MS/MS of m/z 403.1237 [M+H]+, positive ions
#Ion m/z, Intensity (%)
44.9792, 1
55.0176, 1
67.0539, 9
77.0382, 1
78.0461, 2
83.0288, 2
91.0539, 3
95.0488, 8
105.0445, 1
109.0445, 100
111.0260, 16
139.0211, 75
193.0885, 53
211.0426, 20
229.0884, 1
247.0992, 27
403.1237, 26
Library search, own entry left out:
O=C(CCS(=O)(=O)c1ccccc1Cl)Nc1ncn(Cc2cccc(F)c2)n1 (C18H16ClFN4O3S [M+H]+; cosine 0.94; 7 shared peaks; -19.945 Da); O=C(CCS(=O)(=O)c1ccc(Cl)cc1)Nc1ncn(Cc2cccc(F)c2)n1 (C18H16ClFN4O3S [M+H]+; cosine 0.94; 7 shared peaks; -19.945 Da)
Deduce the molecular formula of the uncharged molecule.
C19H19FN4O3S
The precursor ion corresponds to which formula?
C19H20FN4O3S+
Key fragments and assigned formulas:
193.0885 C9H10FN4+; 139.0211 C7H7OS+; 109.0445 C7H6F+
Are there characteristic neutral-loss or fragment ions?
109.0445 = fluorobenzyl; 91.0539 = benzyl/tropylium
Structural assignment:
N(C(=O)CCS(=O)(=O)c1ccc(C)cc1)c1ncn(Cc2cccc(F)c2)n1
Instrument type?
Orbitrap ID-X
Energy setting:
merged NCE 15/20/30/60
